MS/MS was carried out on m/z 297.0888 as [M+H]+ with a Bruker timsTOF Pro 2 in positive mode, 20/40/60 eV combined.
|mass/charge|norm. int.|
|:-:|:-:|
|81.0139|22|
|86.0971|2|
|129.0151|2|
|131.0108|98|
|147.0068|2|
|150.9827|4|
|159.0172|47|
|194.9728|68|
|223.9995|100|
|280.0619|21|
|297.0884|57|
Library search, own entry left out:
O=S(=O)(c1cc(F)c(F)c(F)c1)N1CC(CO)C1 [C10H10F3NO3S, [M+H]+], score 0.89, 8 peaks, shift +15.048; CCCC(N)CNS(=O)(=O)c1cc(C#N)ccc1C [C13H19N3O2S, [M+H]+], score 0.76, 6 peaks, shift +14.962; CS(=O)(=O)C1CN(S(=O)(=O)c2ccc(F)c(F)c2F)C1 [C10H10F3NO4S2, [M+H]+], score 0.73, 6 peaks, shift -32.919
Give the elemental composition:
C11H15F3N2O2S
Note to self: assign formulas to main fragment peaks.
223.9995 C7H5F3NO2S+; 194.9728 C6H2F3O2S+; 131.0108 C6H2F3+
Which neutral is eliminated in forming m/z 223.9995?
C4H11N
Structure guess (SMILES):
CCCC(N)CNS(=O)(=O)c1cc(F)c(F)c(F)c1
Molecule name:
N-(2-aminopentyl)-3,4,5-trifluorobenzene-1-sulfonamide
